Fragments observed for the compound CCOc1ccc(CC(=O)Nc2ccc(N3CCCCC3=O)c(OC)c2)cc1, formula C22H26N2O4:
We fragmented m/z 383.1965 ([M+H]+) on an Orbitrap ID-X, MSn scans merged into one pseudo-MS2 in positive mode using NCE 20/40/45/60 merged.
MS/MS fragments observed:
moderate: 51.023, 77.038, 95.049, 121.065, 123.055, 133.076, 135.080, 145.076, 146.084, 149.071, 161.071, 162.079 | intense: 107.049, 177.102, 221.128, 383.196
